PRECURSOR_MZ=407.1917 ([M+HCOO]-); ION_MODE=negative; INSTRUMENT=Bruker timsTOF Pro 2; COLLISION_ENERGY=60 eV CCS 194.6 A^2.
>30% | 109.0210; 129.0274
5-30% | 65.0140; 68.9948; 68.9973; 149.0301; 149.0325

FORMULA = C16H25F3N4O2
NAME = N-[4-methyl-2-(morpholin-4-yl)pentyl]-1-(2,2,2-trifluoroethyl)-1H-pyrazole-4-carboxamide
SMILES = CC(C)CC(CNC(=O)c1cnn(CC(F)(F)F)c1)N1CCOCC1
